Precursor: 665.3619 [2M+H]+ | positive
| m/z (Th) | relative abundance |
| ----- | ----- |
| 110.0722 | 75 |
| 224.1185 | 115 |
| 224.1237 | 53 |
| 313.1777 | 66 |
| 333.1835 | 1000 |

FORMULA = C16H21FN6O
FRAGMENTS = 333.1835 C16H22FN6O+
RDBE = 9
SMILES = c1nc(CC)c(F)c(N2CC(OC)CC2c2nnc3n2CCC3)n1
INSTRUMENT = Bruker timsTOF Pro 2
COLLISION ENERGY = 40 eV
CCS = 248.8
